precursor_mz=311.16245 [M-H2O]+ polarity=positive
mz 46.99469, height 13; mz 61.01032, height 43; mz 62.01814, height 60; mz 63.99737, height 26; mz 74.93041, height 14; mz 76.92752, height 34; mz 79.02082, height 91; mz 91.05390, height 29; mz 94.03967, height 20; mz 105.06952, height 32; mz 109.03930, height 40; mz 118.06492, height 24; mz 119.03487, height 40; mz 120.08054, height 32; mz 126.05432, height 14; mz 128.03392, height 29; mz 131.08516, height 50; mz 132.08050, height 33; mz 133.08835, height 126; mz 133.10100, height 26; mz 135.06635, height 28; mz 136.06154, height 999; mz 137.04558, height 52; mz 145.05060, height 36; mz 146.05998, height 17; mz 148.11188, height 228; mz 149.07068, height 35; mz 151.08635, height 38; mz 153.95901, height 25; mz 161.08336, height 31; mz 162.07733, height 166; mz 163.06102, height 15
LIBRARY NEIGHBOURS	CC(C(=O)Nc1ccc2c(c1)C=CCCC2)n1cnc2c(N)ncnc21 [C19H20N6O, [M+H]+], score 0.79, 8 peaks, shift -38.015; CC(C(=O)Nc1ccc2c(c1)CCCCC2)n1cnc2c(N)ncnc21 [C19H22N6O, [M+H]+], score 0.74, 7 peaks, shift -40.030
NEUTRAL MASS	329.1739
FORMULA	C18H23N3O3
FRAGMENTS	151.08635 C8H11N2O+, 148.11188 C10H14N+, 133.08835 C9H11N+, 131.08516 C10H11+, 109.03930 C5H5N2O+
SMILES	COc1cc(=O)[nH]cc1C(=O)N1CCCCCC1c1cccn1C
INSTRUMENT	Orbitrap ID-X
COLLISION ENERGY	NCE 60%
